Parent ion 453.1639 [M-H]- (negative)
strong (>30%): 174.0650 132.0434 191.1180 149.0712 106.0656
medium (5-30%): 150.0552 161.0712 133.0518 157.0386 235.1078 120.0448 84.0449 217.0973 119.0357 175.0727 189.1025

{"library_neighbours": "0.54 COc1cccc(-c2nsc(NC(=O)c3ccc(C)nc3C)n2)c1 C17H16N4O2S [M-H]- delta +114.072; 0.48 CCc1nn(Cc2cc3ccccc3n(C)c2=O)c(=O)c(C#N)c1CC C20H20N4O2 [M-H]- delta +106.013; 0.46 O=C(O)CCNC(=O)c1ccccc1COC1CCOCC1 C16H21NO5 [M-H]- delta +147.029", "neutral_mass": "454.1713", "formula": "C20H22N8O5", "class": "Amino acids, peptides, and analogues", "smiles": "CN(Cc1cnc2nc(N)nc(N)c2n1)c1ccc(C(=O)NC(CCC(=O)O)C(=O)O)cc1", "name": "methotrexate", "instrument": "Orbitrap ID-X", "collision_energy": "NCE 60%"}
